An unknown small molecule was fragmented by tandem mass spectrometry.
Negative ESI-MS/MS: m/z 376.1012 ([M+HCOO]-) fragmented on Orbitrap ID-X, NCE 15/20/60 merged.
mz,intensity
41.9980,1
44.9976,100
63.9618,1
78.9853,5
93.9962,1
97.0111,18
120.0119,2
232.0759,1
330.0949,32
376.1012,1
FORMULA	C13H21N3O3S2
SMILES	Cc1csc(C(=O)NCCN2CCN(S(C)(=O)=O)CC2)c1
